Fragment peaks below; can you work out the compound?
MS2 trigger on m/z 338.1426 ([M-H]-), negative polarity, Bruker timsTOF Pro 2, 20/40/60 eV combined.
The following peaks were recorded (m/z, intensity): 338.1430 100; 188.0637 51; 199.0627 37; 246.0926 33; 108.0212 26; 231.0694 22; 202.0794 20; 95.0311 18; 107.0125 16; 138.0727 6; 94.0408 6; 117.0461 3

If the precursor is [M-H]-, then M = 338.1426 + 1.0073 = 339.1499 Da.
42 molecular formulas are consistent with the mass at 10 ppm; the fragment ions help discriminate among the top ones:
C18H18FN5O +1.0 ppm, 79%
C15H19F2N5O2 -2.4 ppm, 79%
C15H22FN5OS -8.9 ppm, 79%
No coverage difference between C18H18FN5O and C15H19F2N5O2 was observed; formula = C18H18FN5O (+1.0 ppm, RDBE 12).
Working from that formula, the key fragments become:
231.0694 C11H8FN4O-, loss of C7H9N
199.0627 C10H7N4O-, loss of C8H10FN
138.0727 C8H9FN-, loss of C10H8N4O
108.0212 C4H2N3O-, loss of C14H15FN2
107.0125 C4HN3O-, loss of C14H16FN2
95.0311 C6H4F-, loss of C12H13N5O
94.0408 C4H4N3-, loss of C14H13FN2O
Verdict: c1cc(F)ccc1CN(C)C(=O)Nc1cnn(Cc2ccccn2)c1 (formula C18H18FN5O).
